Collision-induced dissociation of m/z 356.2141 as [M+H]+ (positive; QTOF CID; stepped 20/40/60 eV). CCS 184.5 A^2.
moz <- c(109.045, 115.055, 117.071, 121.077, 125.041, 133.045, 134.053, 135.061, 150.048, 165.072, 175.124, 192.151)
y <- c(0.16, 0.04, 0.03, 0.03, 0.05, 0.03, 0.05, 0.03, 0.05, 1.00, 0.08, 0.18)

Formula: C21H26FN3O
Fragments: 165.072 C10H10FO+, 135.061 C9H8F+, 134.053 C9H7F+, 133.045 C9H6F+, 125.041 C7H6FO+, 109.045 C7H6F+
Rdbe: 10
Smiles: COc1ccc2c(c1F)CCC2NC1CCN(Cc2ccccn2)CC1
